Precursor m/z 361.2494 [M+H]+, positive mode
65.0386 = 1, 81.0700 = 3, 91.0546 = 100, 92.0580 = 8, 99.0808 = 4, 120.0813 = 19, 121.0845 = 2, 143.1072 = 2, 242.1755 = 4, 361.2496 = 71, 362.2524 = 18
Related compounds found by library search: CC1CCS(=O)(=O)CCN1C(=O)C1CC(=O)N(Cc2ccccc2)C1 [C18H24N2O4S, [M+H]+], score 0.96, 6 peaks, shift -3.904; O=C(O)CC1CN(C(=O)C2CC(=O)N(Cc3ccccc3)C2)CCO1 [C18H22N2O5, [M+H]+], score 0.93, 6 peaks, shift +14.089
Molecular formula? C21H32N2O3
Fragment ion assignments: 242.1755 C13H24NO3+; 120.0813 C8H10N+; 99.0808 C6H11O+; 91.0546 C7H7+
Key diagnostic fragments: 91.0546 = benzyl/tropylium
How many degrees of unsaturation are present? 7
Molecular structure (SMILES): CC(OCC1CCCCO1)C(=O)NCC1(C)CN(Cc2ccccc2)C1
Instrument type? Bruker timsTOF Pro 2
Collision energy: 20/40/60 eV combined
Collision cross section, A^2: 185.3
